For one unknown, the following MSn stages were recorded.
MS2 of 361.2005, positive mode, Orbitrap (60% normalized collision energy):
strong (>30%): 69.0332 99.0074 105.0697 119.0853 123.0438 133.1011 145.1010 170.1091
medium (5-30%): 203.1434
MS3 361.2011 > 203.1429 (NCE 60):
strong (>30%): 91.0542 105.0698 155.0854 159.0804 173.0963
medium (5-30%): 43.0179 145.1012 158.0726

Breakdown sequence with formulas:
C21H29O5+ -(C7H10O4)-> C14H19O+
Note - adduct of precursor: [M+H]+
Top-ranked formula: C21H28O5
What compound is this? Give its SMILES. CC1CC(=O)C2=C(O1)OC1(C)CCC3C(C)(C)C4OC4C(=O)C3(C)C1C2
